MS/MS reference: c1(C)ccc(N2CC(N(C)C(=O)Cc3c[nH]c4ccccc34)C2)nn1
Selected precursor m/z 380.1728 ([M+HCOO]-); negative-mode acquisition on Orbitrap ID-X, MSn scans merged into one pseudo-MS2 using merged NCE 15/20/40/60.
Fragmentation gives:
Peak	mz	Abund
1	56.050	176
2	108.057	917
3	128.051	444
4	130.066	261
5	142.066	359
6	148.088	423
7	187.088	473
8	334.167	1000
